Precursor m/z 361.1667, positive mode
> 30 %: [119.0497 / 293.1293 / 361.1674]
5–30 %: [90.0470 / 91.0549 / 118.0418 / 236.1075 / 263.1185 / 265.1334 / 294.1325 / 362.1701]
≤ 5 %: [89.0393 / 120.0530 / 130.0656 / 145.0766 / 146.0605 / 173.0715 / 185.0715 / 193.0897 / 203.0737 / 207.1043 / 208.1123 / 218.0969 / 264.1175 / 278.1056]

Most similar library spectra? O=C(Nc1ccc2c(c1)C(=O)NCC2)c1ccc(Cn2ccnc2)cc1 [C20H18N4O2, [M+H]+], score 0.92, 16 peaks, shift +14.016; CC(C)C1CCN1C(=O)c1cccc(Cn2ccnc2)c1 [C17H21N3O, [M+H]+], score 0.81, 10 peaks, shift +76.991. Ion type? [M+H]+. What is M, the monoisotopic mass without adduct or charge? 360.1586. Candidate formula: C21H20N4O2. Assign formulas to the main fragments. 293.1293 C18H17N2O2+; 265.1334 C17H17N2O+; 119.0497 C8H7O+; 91.0549 C7H7+; 90.0470 C7H6+. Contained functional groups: amide; lactam; benzene ring; imidazole. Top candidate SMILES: CN1CCc2ccc(NC(=O)c3ccc(Cn4ccnc4)cc3)cc2C1=O. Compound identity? 4-[(1H-imidazol-1-yl)methyl]-N-(2-methyl-1-oxo-1,2,3,4-tetrahydroisoquinolin-7-yl)benzamide. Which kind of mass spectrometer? Bruker timsTOF Pro 2. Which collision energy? stepped 20/40/60 eV. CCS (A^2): 183.7.
